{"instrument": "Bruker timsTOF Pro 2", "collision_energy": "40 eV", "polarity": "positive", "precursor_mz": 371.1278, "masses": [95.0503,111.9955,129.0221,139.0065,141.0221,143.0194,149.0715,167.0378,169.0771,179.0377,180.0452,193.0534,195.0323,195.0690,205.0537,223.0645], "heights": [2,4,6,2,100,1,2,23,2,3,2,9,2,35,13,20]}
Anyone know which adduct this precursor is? [M+H]+. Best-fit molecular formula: C19H19ClN4O2. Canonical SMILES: COc1ccc(-c2noc(C3CCN(c4ccc(Cl)cn4)CC3)n2)cc1.
